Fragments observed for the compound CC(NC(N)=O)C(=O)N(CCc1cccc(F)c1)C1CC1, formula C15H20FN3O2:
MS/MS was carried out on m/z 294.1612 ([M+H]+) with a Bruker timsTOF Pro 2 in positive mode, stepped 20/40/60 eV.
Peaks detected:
TALL [over 30%]	103.054,123.061,180.119
MEDIUM [5 to 30%]	77.039,251.156,277.133
SHORT [up to 5%]	70.064,87.055,115.053
